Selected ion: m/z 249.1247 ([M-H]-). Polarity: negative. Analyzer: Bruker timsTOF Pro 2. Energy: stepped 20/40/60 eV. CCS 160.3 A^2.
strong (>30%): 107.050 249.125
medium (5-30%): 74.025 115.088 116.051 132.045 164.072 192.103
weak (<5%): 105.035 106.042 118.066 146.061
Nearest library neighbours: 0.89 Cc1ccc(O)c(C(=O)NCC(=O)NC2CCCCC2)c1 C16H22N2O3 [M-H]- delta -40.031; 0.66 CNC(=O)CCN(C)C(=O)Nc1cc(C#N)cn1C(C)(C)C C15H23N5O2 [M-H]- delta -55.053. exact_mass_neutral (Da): 250.1317. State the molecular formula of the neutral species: C13H18N2O3. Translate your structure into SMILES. c1cc(C)cc(C(=O)NCC(=O)NCCC)c1O.
